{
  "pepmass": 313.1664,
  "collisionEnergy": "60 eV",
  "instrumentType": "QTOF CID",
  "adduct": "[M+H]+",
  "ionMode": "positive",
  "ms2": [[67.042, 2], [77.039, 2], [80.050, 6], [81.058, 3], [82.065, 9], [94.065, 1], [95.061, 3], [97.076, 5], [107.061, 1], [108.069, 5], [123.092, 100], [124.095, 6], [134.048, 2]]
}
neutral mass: 312.1586
precursor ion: C17H21N4O2+
fragments: 123.092 C7H11N2+, 108.069 C6H8N2+, 97.076 C5H9N2+, 95.061 C5H7N2+, 80.050 C5H6N+
formula: C17H20N4O2
rdbe: 10
groups: methoxy; benzene ring; pyrazole
smiles: COc1ccccc1-c1noc(CC(C)c2c(C)n[nH]c2C)n1
name: 5-[2-(3,5-dimethyl-1H-pyrazol-4-yl)propyl]-3-(2-methoxyphenyl)-1,2,4-oxadiazole
